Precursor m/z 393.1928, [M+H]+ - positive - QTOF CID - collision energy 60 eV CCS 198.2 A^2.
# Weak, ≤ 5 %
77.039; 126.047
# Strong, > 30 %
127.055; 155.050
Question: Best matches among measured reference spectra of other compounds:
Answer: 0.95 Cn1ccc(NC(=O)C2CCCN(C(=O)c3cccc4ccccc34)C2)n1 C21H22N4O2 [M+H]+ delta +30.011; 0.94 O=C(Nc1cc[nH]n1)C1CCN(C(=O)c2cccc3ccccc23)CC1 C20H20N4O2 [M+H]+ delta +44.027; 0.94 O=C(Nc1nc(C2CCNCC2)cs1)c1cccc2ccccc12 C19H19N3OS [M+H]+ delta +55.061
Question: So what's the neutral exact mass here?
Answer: 392.1848
Question: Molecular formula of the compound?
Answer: C22H24N4O3
Question: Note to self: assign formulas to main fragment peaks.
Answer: 155.050 C11H7O+, 127.055 C10H7+
Question: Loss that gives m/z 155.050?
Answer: C11H18N4O2
Question: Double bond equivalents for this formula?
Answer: 13
Question: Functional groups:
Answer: amide; methoxy; benzene ring; piperidine; pyrazole
Question: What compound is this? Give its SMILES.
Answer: COCC(=O)Nc1c[nH]nc1C1CCCN(C(=O)c2ccc3ccccc3c2)C1
Question: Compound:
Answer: 2-methoxy-N-{3-[1-(naphthalene-2-carbonyl)piperidin-3-yl]-1H-pyrazol-4-yl}acetamide
